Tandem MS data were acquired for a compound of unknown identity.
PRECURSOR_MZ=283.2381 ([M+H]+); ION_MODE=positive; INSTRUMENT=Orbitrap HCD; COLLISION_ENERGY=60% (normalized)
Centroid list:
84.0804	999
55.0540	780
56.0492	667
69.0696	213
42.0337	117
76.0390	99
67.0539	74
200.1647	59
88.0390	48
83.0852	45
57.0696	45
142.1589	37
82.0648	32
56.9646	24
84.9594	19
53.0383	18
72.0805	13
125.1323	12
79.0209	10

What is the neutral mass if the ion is [M+H]+? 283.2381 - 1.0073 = 282.2308 Da.
Only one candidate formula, C16H30N2O2, falls inside +/-5 ppm (+0.3 ppm; RDBE 3).
Taking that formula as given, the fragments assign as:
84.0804 C5H10N+, loss of C11H21NO2; tetrahydropyridinium (piperidine type)
69.0696 C5H9+, loss of C11H22N2O2
56.0492 C3H6N+, loss of C13H25NO2
55.0540 C4H7+, loss of C12H24N2O2
42.0337 C2H4N+, loss of C14H27NO2
Fragments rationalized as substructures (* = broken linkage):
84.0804 *C1CCNCC1
Assigned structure CC1(C)CCC(C)(C)N(C(=O)COC2CCNCC2)C1; molecular formula C16H30N2O2.
